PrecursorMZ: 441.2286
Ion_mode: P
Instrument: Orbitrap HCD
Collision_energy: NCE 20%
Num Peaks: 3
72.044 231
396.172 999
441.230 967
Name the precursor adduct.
[M+H]+
Determine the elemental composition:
C27H28N4O2
Precursor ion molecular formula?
C27H29N4O2+
What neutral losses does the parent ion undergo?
C2H7N (dimethylamine or ethylamine) to 396.172
SMILES:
CN(C)Cc1cccc(N=C(c2ccccc2)c2c(O)[nH]c3cc(C(=O)N(C)C)ccc23)c1
